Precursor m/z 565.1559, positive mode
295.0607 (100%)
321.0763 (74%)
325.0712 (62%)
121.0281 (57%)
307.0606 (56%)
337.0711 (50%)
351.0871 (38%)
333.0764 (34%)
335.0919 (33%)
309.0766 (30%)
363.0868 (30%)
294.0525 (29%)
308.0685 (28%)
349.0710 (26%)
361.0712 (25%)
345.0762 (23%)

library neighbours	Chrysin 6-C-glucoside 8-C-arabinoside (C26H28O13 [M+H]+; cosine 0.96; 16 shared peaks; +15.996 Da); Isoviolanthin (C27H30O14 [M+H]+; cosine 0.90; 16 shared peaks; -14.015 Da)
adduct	[M+H]+
neutral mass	564.1479
formula	C26H28O14
precursor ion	C26H29O14+
fragments	325.0712 C18H13O6+; 321.0763 C19H13O5+; 295.0607 C17H11O5+
rdbe	13
class	Phenylpropanoids and polyketides > Flavonoids > Flavonoid glycosides
np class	Shikimates and Phenylpropanoids > Flavonoids > Flavones
smiles	O=c1cc(-c2ccc(O)cc2)oc2c(C3OCC(O)C(O)C3O)c(O)c(C3OC(CO)C(O)C(O)C3O)c(O)c12
name	Schaftoside
reported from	Passiflora incarnata, Vitex polygama, Vitex lucens, Viola philippica, among others
instrument	Orbitrap ID-X
collision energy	NCE 60
